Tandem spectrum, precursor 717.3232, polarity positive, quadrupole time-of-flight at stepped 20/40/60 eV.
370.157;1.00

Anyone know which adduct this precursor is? [2M+Na]+
Neutral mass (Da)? 347.1667
Molecular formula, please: C18H25N3O2S
How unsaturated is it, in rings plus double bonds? 8
